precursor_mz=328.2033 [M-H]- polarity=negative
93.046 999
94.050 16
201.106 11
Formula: C19H27N3O2
Smiles: O=C(CC1CCCC1)NC1CCC(C(=O)Nc2ccncc2)CC1
Name: 4-(2-cyclopentylacetamido)-N-(pyridin-4-yl)cyclohexane-1-carboxamide
Instrument: Bruker timsTOF Pro 2
Collision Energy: 60 eV
Ccs: 195.9
